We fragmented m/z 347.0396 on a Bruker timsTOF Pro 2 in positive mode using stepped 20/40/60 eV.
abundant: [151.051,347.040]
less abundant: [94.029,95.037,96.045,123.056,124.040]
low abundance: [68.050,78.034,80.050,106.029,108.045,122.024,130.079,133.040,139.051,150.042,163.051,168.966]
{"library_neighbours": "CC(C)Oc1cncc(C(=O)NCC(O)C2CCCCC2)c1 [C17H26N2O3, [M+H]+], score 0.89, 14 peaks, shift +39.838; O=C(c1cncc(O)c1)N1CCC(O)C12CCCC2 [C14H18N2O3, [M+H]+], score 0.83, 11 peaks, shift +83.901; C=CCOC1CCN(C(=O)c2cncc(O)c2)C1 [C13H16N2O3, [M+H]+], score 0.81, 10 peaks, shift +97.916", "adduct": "[M+H]+", "formula": "C16H15BrN2O2", "fragments": "151.051 C7H7N2O2+; 124.040 C6H6NO2+; 123.056 C6H7N2O+; 122.024 C6H4NO2+; 108.045 C6H6NO+; 96.045 C5H6NO+; 95.037 C5H5NO+; 94.029 C5H4NO+", "smiles": "O=C(c1cncc(O)c1)N1CC(Cc2ccc(Br)cc2)C1"}
